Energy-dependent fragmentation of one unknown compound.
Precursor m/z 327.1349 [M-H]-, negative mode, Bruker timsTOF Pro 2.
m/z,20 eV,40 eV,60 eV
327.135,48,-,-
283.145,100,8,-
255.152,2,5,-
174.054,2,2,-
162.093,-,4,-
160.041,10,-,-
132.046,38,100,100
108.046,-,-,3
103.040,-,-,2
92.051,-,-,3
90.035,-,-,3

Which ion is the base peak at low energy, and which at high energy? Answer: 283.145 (C17H19N2O2-) and 132.046 (C8H6NO-), respectively.
{"formula": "C18H20N2O4", "smiles": "Cc1ccc2oc(C(=O)N3C(C(=O)O)CC4CCCCC43)cc2n1"}
